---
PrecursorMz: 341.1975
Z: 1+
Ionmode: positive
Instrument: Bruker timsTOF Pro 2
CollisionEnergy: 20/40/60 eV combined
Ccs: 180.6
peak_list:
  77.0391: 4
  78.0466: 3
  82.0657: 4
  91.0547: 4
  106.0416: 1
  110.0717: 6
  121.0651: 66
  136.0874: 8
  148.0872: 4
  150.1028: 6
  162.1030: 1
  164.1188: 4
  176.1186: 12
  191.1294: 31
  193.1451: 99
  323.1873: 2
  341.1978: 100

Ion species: [M+H]+
Formula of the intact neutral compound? C19H24N4O2
Substructure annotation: amide; methoxy; benzene ring; piperidine
2D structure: COc1ccc(CC(=O)N2CCC(c3n[nH]c(C4CC4)n3)CC2)cc1
